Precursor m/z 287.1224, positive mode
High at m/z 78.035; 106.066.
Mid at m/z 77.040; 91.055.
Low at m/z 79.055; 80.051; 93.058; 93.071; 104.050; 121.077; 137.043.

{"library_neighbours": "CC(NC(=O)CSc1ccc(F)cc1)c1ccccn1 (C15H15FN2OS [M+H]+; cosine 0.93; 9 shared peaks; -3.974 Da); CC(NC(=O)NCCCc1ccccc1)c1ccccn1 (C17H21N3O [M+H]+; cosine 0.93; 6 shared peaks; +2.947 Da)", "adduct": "[M+H]+", "neutral_mass": "286.1140", "formula": "C16H18N2OS", "smiles": "Cc1ccccc1SCC(=O)NC(C)c1ccccn1", "instrument": "Bruker timsTOF Pro 2", "collision_energy": "60 eV", "ccs": "163.4"}
